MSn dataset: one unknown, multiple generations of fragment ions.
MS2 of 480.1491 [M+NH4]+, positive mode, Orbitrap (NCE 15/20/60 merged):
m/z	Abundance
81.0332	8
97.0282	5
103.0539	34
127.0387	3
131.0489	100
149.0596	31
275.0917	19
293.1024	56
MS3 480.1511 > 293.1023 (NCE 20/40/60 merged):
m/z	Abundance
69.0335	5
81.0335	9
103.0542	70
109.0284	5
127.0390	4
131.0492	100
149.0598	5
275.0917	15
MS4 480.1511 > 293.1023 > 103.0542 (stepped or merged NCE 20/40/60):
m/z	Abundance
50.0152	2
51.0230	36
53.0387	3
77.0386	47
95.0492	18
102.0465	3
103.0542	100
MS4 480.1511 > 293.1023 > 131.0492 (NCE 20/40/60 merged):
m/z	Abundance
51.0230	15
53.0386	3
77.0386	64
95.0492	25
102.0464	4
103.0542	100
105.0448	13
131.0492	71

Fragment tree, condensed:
C22H26NO11+ -(C7H9NO5)-> C15H17O6+ -(C7H10O6)-> C8H7+
C22H26NO11+ -(C7H9NO5)-> C15H17O6+ -(C6H10O5)-> C9H7O+
formula: C22H22O11
class: Tannins
smiles: O=C(C=Cc1ccccc1)OCC1OC(OC(=O)c2cc(O)c(O)c(O)c2)C(O)C(O)C1O
name: 1-O-Galloyl-6-O-cinnamoylglucose
